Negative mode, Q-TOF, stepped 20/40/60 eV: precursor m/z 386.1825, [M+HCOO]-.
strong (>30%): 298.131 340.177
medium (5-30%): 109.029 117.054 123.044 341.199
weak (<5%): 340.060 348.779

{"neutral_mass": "341.1852", "formula": "C18H23N5O2", "precursor_ion": "C19H24N5O4-", "fragments": "340.177 C18H22N5O2-, 298.131 C15H16N5O2-", "name": "(4S,5R)-1-methyl-4-({[3-(propan-2-yloxy)pyrazin-2-yl]amino}methyl)-5-(pyridin-4-yl)pyrrolidin-2-one", "smiles": "CC(C)Oc1nccnc1NCC1CC(=O)N(C)C1c1ccncc1"}
